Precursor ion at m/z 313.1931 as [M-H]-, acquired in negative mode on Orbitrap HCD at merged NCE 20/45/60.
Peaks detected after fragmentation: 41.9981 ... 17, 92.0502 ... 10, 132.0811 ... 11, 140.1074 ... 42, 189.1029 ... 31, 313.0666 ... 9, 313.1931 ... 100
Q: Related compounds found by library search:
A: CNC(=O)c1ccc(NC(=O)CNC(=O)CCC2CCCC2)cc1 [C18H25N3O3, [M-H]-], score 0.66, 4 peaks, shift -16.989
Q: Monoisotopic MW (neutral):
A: 314.1994
Q: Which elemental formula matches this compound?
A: C19H26N2O2
Q: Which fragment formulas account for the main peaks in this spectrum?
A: 189.1029 C11H13N2O-; 140.1074 C8H14NO-; 132.0811 C9H10N-; 92.0502 C6H6N-; 41.9981 CNO-
Q: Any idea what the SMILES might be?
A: O=C(CC1CCCCC1)NCC1CC(=O)N(c2ccccc2)C1
